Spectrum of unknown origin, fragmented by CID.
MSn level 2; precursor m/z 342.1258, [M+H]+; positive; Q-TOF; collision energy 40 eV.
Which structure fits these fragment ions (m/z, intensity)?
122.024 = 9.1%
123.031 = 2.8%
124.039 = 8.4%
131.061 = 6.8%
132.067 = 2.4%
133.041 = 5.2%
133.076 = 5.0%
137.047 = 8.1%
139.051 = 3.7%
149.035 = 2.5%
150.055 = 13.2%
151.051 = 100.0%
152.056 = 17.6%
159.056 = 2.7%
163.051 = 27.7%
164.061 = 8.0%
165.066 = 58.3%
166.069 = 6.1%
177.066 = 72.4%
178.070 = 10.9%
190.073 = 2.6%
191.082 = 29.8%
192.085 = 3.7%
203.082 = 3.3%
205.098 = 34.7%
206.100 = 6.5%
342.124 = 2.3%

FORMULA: C18H16FN3O3
NAME: 6-[4-(4-cyano-2-fluorophenoxy)piperidin-1-yl]pyridine-3-carboxylic acid
SMILES: N#Cc1ccc(OC2CCN(c3ccc(C(=O)O)cn3)CC2)c(F)c1
